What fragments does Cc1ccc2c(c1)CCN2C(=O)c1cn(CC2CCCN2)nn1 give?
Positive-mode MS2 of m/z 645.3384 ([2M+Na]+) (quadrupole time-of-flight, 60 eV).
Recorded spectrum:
334.1644 100
306.1578 6
252.1143 5
251.0927 67
201.1023 3
160.1146 5
CCS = 267.0
